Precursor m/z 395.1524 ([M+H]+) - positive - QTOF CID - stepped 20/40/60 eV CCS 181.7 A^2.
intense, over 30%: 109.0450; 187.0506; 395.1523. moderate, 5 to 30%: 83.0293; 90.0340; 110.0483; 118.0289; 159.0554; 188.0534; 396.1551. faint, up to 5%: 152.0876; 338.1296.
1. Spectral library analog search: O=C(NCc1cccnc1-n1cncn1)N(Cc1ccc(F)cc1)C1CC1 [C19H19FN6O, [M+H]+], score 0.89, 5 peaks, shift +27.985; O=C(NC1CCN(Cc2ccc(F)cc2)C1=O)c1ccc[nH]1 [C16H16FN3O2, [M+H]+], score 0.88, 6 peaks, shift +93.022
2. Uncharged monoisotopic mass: 394.1441
3. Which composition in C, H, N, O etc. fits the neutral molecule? C21H19FN4O3
4. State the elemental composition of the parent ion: C21H20FN4O3+
5. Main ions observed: 187.0506 C10H7N2O2+; 159.0554 C9H7N2O+; 109.0450 C7H6F+
6. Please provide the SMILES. Cc1nnc(-c2cccc(C(=O)N3CCN(Cc4cccc(F)c4)C(=O)C3)c2)o1
